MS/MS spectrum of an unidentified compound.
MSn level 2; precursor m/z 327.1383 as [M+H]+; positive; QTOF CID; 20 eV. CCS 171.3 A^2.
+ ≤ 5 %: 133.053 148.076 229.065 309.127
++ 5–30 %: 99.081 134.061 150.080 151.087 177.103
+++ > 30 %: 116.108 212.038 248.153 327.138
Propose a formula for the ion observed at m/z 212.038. C9H10NO3S+. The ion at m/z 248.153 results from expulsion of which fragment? CH3O2S. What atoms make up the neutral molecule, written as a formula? C15H22N2O4S. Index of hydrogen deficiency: 6. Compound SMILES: Cc1ccc(NS(C)(=O)=O)c(C(=O)NC(C)C2CCCO2)c1.
